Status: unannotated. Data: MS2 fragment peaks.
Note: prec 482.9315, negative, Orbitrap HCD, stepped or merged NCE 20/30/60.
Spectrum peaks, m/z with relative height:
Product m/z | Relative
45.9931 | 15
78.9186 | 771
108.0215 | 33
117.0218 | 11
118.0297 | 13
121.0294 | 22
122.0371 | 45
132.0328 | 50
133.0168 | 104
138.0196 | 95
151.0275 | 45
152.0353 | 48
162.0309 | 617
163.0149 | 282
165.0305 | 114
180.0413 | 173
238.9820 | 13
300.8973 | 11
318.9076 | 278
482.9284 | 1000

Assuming [M-H]-, subtracting the adduct gives 482.9315 + 1.0073 = 483.9388 Da for the neutral.
The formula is C16H14Br2N4O4 (+1.2 ppm, RDBE 11).
Fragment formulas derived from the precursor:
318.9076 C9H9Br2N2O-, loss of C7H4N2O3
180.0413 C7H6N3O3-, loss of C9H7Br2NO
163.0149 C7H3N2O3-, loss of C9H10Br2N2O
162.0309 C7H4N3O2-, loss of C9H9Br2NO2
78.9186 Br-, loss of C16H13BrN4O4; bromide
Result: L67 | C16H14Br2N4O4 | Cc1c(Br)cc(NCC(=O)NN=Cc2cc([N+](=O)[O-])ccc2O)cc1Br
